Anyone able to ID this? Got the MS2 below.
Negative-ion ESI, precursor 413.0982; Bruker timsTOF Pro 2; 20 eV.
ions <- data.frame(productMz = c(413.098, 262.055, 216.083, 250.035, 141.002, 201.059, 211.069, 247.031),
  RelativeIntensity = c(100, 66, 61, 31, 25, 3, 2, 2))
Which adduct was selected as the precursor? [M-H]-. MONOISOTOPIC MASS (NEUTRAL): 414.1050. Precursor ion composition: C21H18FN2O4S-. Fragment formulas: 262.055 C13H12NO3S-; 141.002 C6H5O2S-. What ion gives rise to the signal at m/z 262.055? C13H12NO3S-. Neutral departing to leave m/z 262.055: C8H6FNO. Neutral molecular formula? C21H19FN2O4S. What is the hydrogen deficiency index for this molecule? 13. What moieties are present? amide, methoxy, aniline nitrogen, sulfonamide, benzene ring, aryl fluoride. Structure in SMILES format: COc1ccccc1N(CC(=O)Nc1cccc(F)c1)S(=O)(=O)c1ccccc1. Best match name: N-(3-fluorophenyl)-2-[N-(2-methoxyphenyl)benzenesulfonamido]acetamide.
